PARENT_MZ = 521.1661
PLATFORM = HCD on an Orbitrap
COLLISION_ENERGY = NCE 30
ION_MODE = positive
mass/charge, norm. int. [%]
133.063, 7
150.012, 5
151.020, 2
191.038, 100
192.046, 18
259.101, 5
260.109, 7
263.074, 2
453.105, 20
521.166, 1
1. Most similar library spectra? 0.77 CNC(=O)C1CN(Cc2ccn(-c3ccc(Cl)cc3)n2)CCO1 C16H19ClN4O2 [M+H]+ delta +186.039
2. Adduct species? [M+H]+
3. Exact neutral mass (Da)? 520.1603
4. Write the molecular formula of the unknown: C27H28N4O3S2
5. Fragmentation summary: 453.105 C22H21N4O3S2+; 259.101 C13H15N4S+; 192.046 C8H8N4S+; 191.038 C8H7N4S+
6. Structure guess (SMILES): c1cncc(-n2c(COc3ccc(-c4ccc(S(C)(=O)=O)cc4)c(C)c3)nnc2SC2CCCC2)c1
